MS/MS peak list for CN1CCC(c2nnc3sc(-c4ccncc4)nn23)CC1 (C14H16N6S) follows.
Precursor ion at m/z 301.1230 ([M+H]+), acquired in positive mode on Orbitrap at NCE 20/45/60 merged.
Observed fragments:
mz: [70.0649, 94.0649, 96.0805, 123.0915, 125.1071, 154.0431, 270.0808, 301.1229]
RelativeIntensity: [0.03, 0.05, 0.49, 0.07, 0.03, 0.03, 0.09, 1.00]
